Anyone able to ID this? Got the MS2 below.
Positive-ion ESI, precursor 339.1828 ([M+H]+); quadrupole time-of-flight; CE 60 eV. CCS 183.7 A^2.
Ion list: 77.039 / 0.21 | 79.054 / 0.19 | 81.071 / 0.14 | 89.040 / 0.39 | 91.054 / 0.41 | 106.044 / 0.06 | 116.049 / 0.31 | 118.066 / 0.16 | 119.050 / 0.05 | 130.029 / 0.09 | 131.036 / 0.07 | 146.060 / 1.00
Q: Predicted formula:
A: C19H22N4O2
Q: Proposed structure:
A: C1CC2(CCN1Cc1ccc(C#N)c(OC)c1)CC2c1nnc(C)o1
